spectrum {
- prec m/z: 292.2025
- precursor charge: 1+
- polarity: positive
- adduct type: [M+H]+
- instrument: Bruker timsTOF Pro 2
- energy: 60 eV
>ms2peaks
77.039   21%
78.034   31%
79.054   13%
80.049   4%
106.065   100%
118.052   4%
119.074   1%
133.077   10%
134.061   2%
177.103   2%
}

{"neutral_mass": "291.1947", "precursor_ion": "C16H26N3O2+", "formula": "C16H25N3O2", "smiles": "CCc1cccnc1C(=O)N1CCCN(C(C)CO)CC1"}
